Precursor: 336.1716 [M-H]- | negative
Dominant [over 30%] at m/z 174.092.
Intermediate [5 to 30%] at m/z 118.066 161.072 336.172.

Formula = C20H23N3O2
Rdbe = 11
Name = N-[1-(4-propanamidophenyl)ethyl]-2,3-dihydro-1H-isoindole-2-carboxamide
Smiles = CCC(=O)Nc1ccc(C(C)NC(=O)N2Cc3ccccc3C2)cc1
Instrument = Bruker timsTOF Pro 2
Collision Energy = 20/40/60 eV combined
Ccs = 199.2
